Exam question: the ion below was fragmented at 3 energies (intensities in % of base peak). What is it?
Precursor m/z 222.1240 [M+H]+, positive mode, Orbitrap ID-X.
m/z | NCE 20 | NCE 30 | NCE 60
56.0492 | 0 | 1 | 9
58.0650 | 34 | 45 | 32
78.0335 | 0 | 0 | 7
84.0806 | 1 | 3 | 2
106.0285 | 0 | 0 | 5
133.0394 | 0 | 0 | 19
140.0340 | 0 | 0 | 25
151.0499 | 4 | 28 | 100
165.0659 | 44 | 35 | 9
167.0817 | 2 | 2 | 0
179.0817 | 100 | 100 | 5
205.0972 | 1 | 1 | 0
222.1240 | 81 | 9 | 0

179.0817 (C9H11N2O2+) is most intense at low collision energy but is overtaken by 151.0499 (C7H7N2O2+) at high collision energy.
Top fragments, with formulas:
179.0817 C9H11N2O2+; 165.0659 C8H9N2O2+; 151.0499 C7H7N2O2+; 133.0394 C7H5N2O+; 58.0650 C3H8N+
Elemental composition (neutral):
C11H15N3O2
Structure, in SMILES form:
O=C(O)c1ccc(N2CCCNCC2)nc1
